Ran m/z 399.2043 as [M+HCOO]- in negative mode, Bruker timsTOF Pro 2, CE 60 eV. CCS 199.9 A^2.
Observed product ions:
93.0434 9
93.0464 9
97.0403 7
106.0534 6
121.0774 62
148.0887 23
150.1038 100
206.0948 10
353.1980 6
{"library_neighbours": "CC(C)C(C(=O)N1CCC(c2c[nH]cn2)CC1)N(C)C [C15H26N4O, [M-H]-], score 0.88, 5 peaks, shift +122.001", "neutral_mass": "354.2056", "formula": "C20H26N4O2", "smiles": "O=C(C1CN(Cc2ccccc2)CCO1)N1CCC(c2c[nH]cn2)CC1"}
